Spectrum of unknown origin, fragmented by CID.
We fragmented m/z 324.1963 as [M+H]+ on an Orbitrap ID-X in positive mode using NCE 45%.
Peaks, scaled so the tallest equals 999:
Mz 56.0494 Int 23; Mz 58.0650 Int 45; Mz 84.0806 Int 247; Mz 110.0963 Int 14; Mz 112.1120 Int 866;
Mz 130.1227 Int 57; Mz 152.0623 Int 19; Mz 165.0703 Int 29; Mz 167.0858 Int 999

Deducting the [M+H]+ adduct from the precursor gives 324.1963 - 1.0073 = 323.1890 Da.
The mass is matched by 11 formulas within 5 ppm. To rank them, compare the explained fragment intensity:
C21H25NO2 +1.5 ppm, 100%
C12H27FN5O2P +1.2 ppm, 99%
C11H23F2N7O2 +2.8 ppm, 99%
C18H26FNO3 -2.0 ppm, 54%
C13H29N3O4S +3.5 ppm, 54%
The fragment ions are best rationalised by C21H25NO2 (delta +1.5 ppm, RDBE 10).
Annotated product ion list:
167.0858 C13H11+, loss of C8H15NO2
130.1227 C7H16NO+, loss of C14H10O
112.1120 C7H14N+, loss of C14H12O2
84.0806 C5H10N+, loss of C16H16O2; tetrahydropyridinium (piperidine type)
58.0650 C3H8N+, loss of C18H18O2
What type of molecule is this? Benzenoids > Benzene and substituted derivatives > Diphenylmethanes
The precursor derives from piperidolate (C21H25NO2), SMILES CCN1CCCC(OC(=O)C(c2ccccc2)c2ccccc2)C1.
